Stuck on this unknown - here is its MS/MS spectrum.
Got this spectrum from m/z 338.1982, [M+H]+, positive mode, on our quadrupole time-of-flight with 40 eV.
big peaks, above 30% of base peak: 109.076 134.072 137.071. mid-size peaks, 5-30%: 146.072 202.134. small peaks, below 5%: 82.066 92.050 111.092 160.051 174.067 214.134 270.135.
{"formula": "C19H23N5O", "groups": "amide; benzene ring; imidazole; pyrazole", "smiles": "Cc1cc(C)n(CC(=O)Nc2nc3ccccc3n2C2CCCC2)n1"}
